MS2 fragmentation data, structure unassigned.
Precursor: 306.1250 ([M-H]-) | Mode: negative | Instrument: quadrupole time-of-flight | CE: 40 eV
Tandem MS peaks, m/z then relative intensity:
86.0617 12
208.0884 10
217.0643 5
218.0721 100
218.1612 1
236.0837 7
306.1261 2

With [M-H]- as the ion type, we get M = 306.1250 + 1.0073 = 307.1323.
Elemental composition C18H17N3O2 (+0.7 ppm, RDBE 12), picked from 30 formulas within 10 ppm.
My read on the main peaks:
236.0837 C14H10N3O-, loss of C4H6O
218.0721 C14H8N3-, loss of C4H8O2
208.0884 C13H10N3-, loss of C5H6O2
86.0617 C4H8NO-, loss of C14H8N2O
The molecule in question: 2-methyl-N-[2-(3-oxo-3,4-dihydroquinoxalin-2-yl)phenyl]propanamide (C18H17N3O2), SMILES CC(C)C(=O)Nc1ccccc1-c1nc2ccccc2[nH]c1=O.
